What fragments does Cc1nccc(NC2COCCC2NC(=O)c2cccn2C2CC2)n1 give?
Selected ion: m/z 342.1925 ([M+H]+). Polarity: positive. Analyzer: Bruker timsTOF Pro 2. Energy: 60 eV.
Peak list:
164.082 : 72 = C8H10N3O+ | 136.087 : 137 = C7H10N3+ | 134.063 : 98 | 122.072 : 147 = C6H8N3+ | 110.072 : 226 = C5H8N3+ | 109.077 : 73 = C6H9N2+ | 106.066 : 1000 = C7H8N+ | 95.061 : 118 = C5H7N2+ | 79.055 : 346 | 78.035 : 89 = C5H4N+ | 77.039 : 249 = C6H5+
